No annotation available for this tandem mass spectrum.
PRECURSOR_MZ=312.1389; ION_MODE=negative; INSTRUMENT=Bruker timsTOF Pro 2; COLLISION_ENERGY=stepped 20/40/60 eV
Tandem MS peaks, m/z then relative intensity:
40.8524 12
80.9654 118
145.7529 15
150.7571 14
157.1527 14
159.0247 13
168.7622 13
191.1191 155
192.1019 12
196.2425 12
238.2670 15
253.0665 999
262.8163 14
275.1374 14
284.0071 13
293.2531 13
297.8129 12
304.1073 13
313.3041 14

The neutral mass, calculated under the [M-H]- assumption, is 312.1389 + 1.0073 = 313.1462 Da.
Candidate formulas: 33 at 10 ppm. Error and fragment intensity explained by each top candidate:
C14H23N3O3S +0.5 ppm, 87%
C12H28NO4PS -4.8 ppm, 87%
C13H28ClNO3S -5.3 ppm, 87%
Result: C14H23N3O3S (+0.5 ppm, RDBE 5). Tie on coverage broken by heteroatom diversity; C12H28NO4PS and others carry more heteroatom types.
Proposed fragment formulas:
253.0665 C11H13N2O3S-, loss of C3H9N
191.1191 C11H15N2O-, loss of C3H7NO2S
Structural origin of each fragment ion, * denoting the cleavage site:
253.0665 *S(=O)(=O)NCCNC(=O)c1ccc(CC)cc1
191.1191 *NCCNC(=O)c1ccc(CC)cc1
Formula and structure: C14H23N3O3S; CCc1ccc(C(=O)NCCNS(=O)(=O)NC(C)C)cc1
